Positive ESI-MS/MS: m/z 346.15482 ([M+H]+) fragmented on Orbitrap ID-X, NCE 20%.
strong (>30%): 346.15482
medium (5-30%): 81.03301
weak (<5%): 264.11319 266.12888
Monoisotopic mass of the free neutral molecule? 345.1477. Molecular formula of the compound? C21H19N3O2. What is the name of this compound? N-[(FURAN-2-YL)METHYL]-2-(4-METHOXYPHENYL)-N-METHYLQUINAZOLIN-4-AMINE. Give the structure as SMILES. COc1ccc(-c2nc(N(C)Cc3ccco3)c3ccccc3n2)cc1.
